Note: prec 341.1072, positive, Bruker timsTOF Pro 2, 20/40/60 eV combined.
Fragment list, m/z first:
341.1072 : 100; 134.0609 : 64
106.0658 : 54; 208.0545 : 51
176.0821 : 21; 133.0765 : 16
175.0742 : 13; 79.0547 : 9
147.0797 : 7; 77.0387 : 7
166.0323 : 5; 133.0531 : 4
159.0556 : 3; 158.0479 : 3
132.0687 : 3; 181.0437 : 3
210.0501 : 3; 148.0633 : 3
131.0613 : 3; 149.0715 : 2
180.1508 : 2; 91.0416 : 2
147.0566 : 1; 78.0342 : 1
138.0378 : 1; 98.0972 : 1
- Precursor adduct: [M+H]+
- What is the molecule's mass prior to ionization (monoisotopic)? 340.0994
- Ion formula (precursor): C17H17N4O2S+
- For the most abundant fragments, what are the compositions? 208.0545 C9H10N3OS+; 134.0609 C8H8NO+; 133.0765 C8H9N2+; 106.0658 C7H8N+; 79.0547 C6H7+
- Fragment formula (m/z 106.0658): C7H8N+
- Which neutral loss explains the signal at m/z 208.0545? C8H7NO
- Key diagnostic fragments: 77.0387 = phenyl
- Neutral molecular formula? C17H16N4O2S
- Compute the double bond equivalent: 12
- Which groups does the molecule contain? amide; methoxy; benzene ring; pyridine
- Write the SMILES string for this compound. COc1ccc(-c2nsc(NC(=O)c3ccc(C)nc3C)n2)cc1
- Assigned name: N-[3-(4-methoxyphenyl)-1,2,4-thiadiazol-5-yl]-2,6-dimethylpyridine-3-carboxamide
